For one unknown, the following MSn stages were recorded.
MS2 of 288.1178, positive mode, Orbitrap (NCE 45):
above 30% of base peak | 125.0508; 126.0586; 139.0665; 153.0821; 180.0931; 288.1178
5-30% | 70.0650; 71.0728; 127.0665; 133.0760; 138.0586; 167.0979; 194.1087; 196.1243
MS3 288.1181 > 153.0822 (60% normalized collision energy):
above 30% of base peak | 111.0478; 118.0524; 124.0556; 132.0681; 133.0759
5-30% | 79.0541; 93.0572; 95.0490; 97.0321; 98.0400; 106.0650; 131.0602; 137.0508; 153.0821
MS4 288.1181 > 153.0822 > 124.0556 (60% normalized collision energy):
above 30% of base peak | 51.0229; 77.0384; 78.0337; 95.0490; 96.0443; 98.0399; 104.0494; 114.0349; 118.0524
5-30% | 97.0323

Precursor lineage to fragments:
C12H19FN3O2S+ -(C4H9NO2S)-> C8H10FN2+ -(CH3N)-> C7H7FN+
What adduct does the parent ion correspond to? [M+H]+. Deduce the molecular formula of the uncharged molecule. C12H18FN3O2S. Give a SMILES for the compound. CCS(=O)(=O)N1CCN(c2ccncc2F)C(C)C1.
